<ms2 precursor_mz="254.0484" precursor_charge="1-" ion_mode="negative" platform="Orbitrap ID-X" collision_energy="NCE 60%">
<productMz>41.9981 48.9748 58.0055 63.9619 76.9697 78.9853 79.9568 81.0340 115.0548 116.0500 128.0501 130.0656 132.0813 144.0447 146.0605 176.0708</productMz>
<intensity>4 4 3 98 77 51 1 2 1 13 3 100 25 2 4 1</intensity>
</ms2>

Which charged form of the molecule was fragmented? [M-H]-
Assigned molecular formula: C11H13NO4S
Tentative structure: CS(=O)(=O)N1CC(CC(=O)O)c2ccccc21
